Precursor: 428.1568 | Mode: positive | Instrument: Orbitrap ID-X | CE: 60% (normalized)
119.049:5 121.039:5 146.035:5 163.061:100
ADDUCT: [M+H]+
FORMULA: C20H21N5O6
FRAGMENTS: 163.061 C7H7N4O+; 146.035 C7H4N3O+; 121.039 C6H5N2O+; 119.049 C8H7O+
NAME: Pemetrexed (disodium hemipenta
SMILES: NC1=NC(=O)C2C(CCc3ccc(C(=O)NC(CCC(=O)O)C(=O)O)cc3)=CN=C2N1
